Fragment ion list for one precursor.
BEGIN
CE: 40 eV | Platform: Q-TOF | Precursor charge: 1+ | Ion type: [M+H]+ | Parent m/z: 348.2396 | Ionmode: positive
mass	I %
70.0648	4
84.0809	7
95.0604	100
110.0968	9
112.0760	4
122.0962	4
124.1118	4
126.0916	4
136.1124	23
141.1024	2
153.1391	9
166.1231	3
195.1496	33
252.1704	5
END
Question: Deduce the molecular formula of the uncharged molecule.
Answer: C18H29N5O2
Question: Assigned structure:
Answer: CC(=O)N1CCCC1C1CCCN1CC(=O)N(C)Cc1cnn(C)c1
